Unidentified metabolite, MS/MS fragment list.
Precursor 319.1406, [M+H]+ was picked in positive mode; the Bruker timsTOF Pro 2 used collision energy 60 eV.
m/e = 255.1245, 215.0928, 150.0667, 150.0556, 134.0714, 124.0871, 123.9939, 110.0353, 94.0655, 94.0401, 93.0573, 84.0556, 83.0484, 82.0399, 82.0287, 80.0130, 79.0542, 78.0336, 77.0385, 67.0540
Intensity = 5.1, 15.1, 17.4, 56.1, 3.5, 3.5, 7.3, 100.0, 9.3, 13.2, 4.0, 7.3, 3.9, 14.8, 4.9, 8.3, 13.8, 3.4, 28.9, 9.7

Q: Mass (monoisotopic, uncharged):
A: 318.1328
Q: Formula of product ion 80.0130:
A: C4H2NO+
Q: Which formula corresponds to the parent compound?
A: C15H18N4O4
Q: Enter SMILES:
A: n1c(NC(=O)c2noc3c2CCCC3)ccn1C(C)(C)C(=O)O
